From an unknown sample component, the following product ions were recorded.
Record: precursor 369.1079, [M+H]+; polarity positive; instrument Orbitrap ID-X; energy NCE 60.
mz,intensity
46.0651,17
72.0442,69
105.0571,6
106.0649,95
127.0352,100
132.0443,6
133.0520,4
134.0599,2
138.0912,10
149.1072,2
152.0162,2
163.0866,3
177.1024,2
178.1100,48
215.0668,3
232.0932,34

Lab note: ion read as [M+H]+, so M = 369.1079 - 1.0073 = 368.1006 Da.
Formula: C17H18F2N2O3S, 0.0 ppm, RDBE 9 (one of 68 candidates at 5 ppm).
Explaining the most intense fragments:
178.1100 C10H14N2O+, loss of C7H5F2O2S
133.0520 C8H7NO+, loss of C9H12F2NO2S
132.0443 C8H6NO+, loss of C9H13F2NO2S
127.0352 C7H5F2+, loss of C10H14N2O3S
106.0649 C7H8N+, loss of C10H11F2NO3S
105.0571 C7H7N+, loss of C10H12F2NO3S
72.0442 C3H6NO+, loss of C14H13F2NO2S
46.0651 C2H8N+, loss of C15H11F2NO3S
Substructure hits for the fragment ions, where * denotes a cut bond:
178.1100 *Nc1ccc(CC(=O)N(C)C)cc1
133.0520 *Nc1ccc(CC(*)=O)cc1
132.0443 *Nc1ccc(CC(*)=O)cc1
127.0352 *Cc1cc(F)cc(F)c1
The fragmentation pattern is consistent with CN(C)C(=O)Cc1ccc(NS(=O)(=O)Cc2cc(F)cc(F)c2)cc1, formula C17H18F2N2O3S.
